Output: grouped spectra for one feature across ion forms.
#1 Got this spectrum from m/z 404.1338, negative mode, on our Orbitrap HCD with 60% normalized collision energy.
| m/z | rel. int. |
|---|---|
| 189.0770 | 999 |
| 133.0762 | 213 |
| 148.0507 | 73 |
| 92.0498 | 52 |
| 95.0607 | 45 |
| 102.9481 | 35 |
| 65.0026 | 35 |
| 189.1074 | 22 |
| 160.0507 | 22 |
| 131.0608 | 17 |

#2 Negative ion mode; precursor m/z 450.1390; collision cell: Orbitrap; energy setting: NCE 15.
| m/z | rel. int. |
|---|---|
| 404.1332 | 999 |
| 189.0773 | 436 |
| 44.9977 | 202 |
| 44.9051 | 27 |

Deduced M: 405.1411 from 404.1338 as [M-H]-, 405.1408 from 450.1390 as [M+HCOO]-.
formula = C19H18F3N5O2
fragments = from the [M+HCOO]- precursor, 404.1332 C19H17F3N5O2-, 189.0773 C9H9N4O-
smiles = Cc1cc(C)n(-c2ccc(=O)n(CCNC(=O)c3cccc(C(F)(F)F)c3)n2)n1
